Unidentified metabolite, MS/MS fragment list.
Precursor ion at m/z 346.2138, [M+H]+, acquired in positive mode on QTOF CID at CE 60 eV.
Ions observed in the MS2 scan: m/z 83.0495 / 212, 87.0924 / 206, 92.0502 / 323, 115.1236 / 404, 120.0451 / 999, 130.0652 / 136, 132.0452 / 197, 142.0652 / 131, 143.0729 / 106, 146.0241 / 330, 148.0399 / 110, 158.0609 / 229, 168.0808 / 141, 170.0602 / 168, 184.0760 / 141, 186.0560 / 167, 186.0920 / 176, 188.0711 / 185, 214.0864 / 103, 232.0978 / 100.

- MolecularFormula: C19H27N3O3
- Assigned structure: CN1CCCN(C(=O)c2ccccc2NC(=O)C2CCOCC2)CC1
